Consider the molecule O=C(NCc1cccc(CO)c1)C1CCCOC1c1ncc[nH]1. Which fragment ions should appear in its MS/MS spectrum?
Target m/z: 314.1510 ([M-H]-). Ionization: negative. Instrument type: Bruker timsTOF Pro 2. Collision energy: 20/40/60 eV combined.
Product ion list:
intense [30-100%]:
121.077 [C7H9N2-], 133.077 [C8H9N2-], 151.088 [C8H11N2O-], 314.152 [C17H20N3O3-]
moderate [5-30%]:
80.039 [C4H4N2-], 106.054 [C6H6N2-], 117.045 [C7H5N2-], 284.142 [C16H18N3O2-]
Collision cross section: 170.8
